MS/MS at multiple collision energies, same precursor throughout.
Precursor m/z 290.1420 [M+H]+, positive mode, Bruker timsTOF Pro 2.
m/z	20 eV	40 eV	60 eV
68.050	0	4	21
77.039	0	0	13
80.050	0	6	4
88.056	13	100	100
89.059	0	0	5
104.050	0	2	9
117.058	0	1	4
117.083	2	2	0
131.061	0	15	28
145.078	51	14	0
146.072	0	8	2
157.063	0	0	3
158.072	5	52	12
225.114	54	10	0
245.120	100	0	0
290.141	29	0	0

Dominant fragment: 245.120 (C13H14FN4+) at low energy, 88.056 (C4H7FN+) at high energy.
Question: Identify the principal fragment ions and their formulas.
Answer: 245.120 C13H14FN4+; 225.114 C13H13N4+; 158.072 C9H8N3+; 145.078 C6H10FN2O+; 88.056 C4H7FN+; 77.039 C6H5+; 68.050 C4H6N+
Question: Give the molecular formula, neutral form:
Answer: C14H16FN5O
Question: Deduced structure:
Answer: NC(=O)C1CC(F)CN1Cc1ncnn1-c1ccccc1
Question: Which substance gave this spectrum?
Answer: (2S,4R)-4-fluoro-1-[(1-phenyl-1H-1,2,4-triazol-5-yl)methyl]pyrrolidine-2-carboxamide
